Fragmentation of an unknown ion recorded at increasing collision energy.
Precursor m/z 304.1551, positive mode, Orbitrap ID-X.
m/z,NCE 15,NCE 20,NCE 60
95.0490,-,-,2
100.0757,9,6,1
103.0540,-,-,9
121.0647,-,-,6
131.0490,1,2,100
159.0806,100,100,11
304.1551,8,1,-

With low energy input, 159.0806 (C11H11O+) is the prominent product ion; with high energy input, 131.0490 (C9H7O+) is.
- which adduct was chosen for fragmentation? [M+H]+
- Fragment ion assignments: 159.0806 C11H11O+, 131.0490 C9H7O+
- Proposed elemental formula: C17H21NO4
- Give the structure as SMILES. O=C(NC1(C(=O)O)CCOCC1)c1ccc(C2CCC2)cc1
